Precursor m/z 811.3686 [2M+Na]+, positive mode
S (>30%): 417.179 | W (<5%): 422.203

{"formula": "C23H26N2O4", "fragments": "417.179 C23H26N2NaO4+", "groups": "amide, imide, alcohol, benzene ring", "smiles": "c1cc(C)cc2c1C(=O)N(C(C)C(=O)NCC(CC(C)O)c1ccccc1)C2=O", "instrument": "Bruker timsTOF Pro 2", "collision_energy": "60 eV", "ccs": "279.5"}
